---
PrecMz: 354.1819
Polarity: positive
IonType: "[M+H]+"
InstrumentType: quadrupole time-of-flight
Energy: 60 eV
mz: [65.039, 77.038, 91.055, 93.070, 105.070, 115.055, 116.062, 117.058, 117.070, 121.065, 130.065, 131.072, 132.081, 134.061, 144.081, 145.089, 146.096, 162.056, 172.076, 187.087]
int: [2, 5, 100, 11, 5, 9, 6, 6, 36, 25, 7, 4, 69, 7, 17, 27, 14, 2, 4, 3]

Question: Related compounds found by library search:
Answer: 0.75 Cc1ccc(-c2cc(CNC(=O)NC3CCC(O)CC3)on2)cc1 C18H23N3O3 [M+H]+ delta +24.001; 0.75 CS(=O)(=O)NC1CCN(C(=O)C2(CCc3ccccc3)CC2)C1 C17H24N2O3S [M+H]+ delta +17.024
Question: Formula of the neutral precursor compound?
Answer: C20H23N3O3
Question: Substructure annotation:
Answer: amide, methoxy, tertiary amine, benzene ring
Question: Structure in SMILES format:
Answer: COc1ccccc1CNC(=O)CN1CCc2ccccc2C1C(N)=O
Question: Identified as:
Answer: 2-({[(2-methoxyphenyl)methyl]carbamoyl}methyl)-1,2,3,4-tetrahydroisoquinoline-1-carboxamide
